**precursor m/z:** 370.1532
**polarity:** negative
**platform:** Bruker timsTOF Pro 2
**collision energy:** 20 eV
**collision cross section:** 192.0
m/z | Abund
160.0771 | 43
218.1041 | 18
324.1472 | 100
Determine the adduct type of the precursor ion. [M+HCOO]-. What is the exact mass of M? 325.1539. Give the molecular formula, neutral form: C17H19N5O2. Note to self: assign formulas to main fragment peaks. 324.1472 C17H18N5O2-, 160.0771 C10H10NO-. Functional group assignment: urea, benzene ring, furan. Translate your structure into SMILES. CC(NC(=O)NCc1nnc2n1CCC2)c1cc2ccccc2o1.
